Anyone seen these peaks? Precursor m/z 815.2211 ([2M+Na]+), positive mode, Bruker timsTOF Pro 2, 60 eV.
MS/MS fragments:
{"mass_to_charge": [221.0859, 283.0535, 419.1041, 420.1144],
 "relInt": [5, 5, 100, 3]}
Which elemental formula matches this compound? C21H20N2O4S. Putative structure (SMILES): COc1ccc2c(c1)CC(C(=O)Nc1cccc(OCc3cscn3)c1)CO2.
